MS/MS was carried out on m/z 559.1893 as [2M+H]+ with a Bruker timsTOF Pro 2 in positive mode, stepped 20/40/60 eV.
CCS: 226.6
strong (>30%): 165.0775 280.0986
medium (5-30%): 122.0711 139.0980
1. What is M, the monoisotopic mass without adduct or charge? 279.0902
2. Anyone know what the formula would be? C10H13N7OS
3. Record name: 3-(5-methyl-1,3,4-thiadiazol-2-yl)-1-({5H,6H,7H-pyrrolo[2,1-c][1,2,4]triazol-3-yl}methyl)urea
4. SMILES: Cc1nnc(NC(=O)NCc2nnc3n2CCC3)s1
